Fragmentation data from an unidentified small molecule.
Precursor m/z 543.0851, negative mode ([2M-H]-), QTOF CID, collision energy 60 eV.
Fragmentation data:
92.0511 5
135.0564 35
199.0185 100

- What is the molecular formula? C10H12N2O5S
- Write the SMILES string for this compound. NC(=O)c1ccc(S(=O)(=O)NCCC(=O)O)cc1
